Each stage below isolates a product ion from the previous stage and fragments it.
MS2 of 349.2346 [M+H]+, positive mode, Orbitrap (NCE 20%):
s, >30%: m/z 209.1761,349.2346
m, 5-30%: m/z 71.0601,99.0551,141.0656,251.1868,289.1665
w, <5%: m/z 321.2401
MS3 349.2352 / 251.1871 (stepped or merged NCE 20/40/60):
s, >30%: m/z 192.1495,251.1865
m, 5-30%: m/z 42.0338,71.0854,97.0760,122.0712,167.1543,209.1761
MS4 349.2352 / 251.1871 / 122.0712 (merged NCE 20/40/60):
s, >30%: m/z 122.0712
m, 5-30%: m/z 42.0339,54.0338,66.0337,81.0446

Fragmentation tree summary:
C17H29N6O2+, minus C4H6N2O gives C13H23N4O+, minus C7H15NO gives C6H8N3+
Formula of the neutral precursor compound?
C17H28N6O2
Can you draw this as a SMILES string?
CCCCCn1nc(C)c(C=NNC(=O)CC2NCCNC2=O)c1C
